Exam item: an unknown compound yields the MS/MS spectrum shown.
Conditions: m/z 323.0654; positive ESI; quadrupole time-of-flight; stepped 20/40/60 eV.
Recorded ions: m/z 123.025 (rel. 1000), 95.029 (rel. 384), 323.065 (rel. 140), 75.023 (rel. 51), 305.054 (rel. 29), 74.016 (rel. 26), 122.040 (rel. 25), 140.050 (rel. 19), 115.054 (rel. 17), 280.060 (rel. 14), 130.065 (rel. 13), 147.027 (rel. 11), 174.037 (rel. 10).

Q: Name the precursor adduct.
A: [M+H]+
Q: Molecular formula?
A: C18H11FN2OS
Q: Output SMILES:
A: N#Cc1cc(-c2ccccc2)sc1NC(=O)c1ccc(F)cc1
